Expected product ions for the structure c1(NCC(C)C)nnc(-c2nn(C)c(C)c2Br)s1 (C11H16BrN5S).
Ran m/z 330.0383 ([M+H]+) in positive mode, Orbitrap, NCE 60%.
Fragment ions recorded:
41.039 8
43.029 21
47.990 9
55.054 21
56.049 4
57.070 37
73.993 13
75.001 97
120.056 11
121.063 18
122.071 48
135.066 8
136.074 45
152.027 17
153.035 52
195.057 41
198.974 85
199.982 100
231.954 34
273.975 32
